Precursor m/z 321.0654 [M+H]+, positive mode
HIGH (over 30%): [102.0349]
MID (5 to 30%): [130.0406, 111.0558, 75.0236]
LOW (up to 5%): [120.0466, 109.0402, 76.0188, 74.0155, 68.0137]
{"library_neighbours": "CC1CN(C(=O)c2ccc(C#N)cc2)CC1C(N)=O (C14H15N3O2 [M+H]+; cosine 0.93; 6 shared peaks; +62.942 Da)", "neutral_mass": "320.0579", "formula": "C13H12N4O4S", "smiles": "Cc1cc(N(CC(N)=O)S(=O)(=O)c2cccc(C#N)c2)no1", "instrument": "Bruker timsTOF Pro 2", "collision_energy": "60 eV", "ccs": "168.7"}
